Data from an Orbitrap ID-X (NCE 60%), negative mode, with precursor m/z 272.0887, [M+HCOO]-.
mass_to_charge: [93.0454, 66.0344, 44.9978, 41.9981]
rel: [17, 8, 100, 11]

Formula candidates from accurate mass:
C7H15F2N3OS (+0.5 ppm), C9H13N3O4 (-0.5 ppm), C9H19ClFNS (-2.6 ppm)
Identify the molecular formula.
C9H13N3O4
Assigned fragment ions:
93.0454 C5H5N2-, 41.9981 CNO-
Structural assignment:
Nc1ccn(C2CC(O)C(CO)O2)c(=O)n1
